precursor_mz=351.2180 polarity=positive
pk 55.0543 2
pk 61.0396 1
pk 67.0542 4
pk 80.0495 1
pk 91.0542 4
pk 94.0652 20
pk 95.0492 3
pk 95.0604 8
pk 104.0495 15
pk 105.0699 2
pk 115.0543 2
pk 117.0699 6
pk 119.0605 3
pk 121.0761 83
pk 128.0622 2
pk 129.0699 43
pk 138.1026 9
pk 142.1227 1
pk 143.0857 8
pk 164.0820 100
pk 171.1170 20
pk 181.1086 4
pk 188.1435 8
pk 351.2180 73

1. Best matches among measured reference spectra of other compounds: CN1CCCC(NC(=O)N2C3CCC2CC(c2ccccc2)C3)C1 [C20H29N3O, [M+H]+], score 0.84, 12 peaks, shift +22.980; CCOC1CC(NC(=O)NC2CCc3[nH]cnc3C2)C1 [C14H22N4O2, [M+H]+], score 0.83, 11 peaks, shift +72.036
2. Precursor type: [M+H]+
3. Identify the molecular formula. C21H26N4O
4. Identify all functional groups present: urea, benzene ring, imidazole
5. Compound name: 1-(4,5,6,7-tetrahydro-1H-1,3-benzodiazol-5-yl)-3-{tricyclo[8.2.1.0,3,8]trideca-3,5,7-trien-13-yl}urea
6. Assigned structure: O=C(NC1CCc2nc[nH]c2C1)NC1C2CCC1Cc1ccccc1C2
7. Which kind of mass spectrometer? Orbitrap ID-X
8. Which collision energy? NCE 20/45/60 merged
